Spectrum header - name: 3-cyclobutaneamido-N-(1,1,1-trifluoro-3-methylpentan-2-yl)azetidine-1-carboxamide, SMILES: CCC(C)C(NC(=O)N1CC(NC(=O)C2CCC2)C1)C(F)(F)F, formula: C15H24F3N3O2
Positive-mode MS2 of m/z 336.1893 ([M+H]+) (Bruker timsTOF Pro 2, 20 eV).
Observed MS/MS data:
idx	mz	rel. int. [%]	label
1	155.1184	89	C8H15N2O+
2	181.0978	16	C9H13N2O2+
3	254.1488	3	C10H19F3N3O+
4	255.1320	17
5	336.1899	100	C15H25F3N3O2+
